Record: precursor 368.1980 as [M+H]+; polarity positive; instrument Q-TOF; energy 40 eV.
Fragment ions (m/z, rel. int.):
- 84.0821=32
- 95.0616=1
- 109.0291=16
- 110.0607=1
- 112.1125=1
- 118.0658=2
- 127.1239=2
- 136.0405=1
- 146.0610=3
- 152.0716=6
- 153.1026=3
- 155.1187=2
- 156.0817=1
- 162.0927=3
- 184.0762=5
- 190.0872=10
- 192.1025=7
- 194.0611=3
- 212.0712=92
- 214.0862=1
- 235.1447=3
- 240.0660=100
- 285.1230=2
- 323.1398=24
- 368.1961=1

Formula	C21H25N3O3
Smiles	CCNC1CCCN(C(=O)c2occc2CN2C(=O)Cc3ccccc32)C1
